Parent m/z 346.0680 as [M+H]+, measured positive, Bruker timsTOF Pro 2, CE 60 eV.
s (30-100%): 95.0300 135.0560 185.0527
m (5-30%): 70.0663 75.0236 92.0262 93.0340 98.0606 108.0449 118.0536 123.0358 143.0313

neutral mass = 345.0595
precursor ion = C13H14F2N3O4S+
fragments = 185.0527 C8H7F2N2O+, 143.0313 C7H5F2O+, 93.0340 C6H5O+, 70.0663 C4H8N+
formula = C13H13F2N3O4S
groups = sulfonamide; benzene ring
smiles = C(F)(F)Oc1ccc(-c2noc(C3CCN(C)S3(=O)=O)n2)cc1
